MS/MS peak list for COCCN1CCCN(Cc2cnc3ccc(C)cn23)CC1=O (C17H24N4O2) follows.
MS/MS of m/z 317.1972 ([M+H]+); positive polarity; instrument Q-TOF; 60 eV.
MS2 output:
#peak_mz;height;Annotation
145.0770;66;C9H9N2+
133.0767;100;C8H9N2+
132.0685;4;C8H8N2+
118.0531;3;C7H6N2+
114.0924;31;C6H12NO+
112.1001;4;C6H12N2+
102.0924;4;C5H12NO+
92.0503;25;C6H6N+
86.0980;2;C5H12N+
86.0609;6;C4H8NO+
84.0816;4;C5H10N+
82.0662;12;C5H8N+
80.0504;3;C5H6N+
Ion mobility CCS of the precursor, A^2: 173.3
